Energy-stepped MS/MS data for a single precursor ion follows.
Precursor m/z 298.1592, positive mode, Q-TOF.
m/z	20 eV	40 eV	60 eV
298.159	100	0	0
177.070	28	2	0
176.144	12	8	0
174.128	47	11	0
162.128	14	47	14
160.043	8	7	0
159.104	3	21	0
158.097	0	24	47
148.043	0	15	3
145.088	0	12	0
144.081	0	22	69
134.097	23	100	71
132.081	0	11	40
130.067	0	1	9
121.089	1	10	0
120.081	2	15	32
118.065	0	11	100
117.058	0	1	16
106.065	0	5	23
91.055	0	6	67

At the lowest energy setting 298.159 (C14H24N3O2S+) is the base peak; at the highest, 118.065 (C8H8N+) is.
adduct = [M+H]+
fragments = 176.144 C12H18N+, 174.128 C12H16N+, 162.128 C11H16N+, 159.104 C11H13N+, 158.097 C11H12N+, 148.043 C5H10NO2S+, 145.088 C10H11N+, 144.081 C10H10N+
formula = C14H23N3O2S
smiles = CCC1CN(C)c2ccccc2CN1CCS(N)(=O)=O
